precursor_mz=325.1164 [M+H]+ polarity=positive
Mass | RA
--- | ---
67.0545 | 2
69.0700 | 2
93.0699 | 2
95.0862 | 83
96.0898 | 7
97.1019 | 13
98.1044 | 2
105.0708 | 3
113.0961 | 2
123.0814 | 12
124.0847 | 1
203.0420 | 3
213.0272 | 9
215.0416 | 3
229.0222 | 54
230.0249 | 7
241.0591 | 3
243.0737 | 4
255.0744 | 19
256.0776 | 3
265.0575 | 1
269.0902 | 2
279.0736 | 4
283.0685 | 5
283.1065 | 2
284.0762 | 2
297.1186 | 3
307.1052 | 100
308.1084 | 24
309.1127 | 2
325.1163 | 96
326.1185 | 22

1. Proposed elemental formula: C16H15F3N2O2
2. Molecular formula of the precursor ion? C16H16F3N2O2+
3. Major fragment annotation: 307.1052 C16H14F3N2O+; 229.0222 C9H4F3N2O2+; 95.0862 C7H11+
4. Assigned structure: O=C(Nc1cccc2oc(C(F)(F)F)nc12)C(C1CC1)C1CC1
5. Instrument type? Bruker timsTOF Pro 2
6. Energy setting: 20 eV
7. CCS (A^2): 169.2
